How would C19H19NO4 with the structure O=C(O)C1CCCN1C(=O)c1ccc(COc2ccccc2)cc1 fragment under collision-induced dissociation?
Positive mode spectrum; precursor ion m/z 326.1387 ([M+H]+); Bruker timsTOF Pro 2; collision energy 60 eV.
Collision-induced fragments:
89.0391[31](C7H5+) 90.0469[100](C7H6+) 118.0417[27](C8H6O+)
CCS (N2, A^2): 184.6
